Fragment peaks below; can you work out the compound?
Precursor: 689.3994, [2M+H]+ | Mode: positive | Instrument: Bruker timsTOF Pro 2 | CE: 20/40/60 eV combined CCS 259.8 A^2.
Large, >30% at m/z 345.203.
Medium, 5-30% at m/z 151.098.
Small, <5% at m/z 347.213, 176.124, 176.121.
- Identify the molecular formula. C17H24N6O2
- Structural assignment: COCCN(Cc1cccnc1)C(=O)C1Cn2c(C)nnc2CN1C
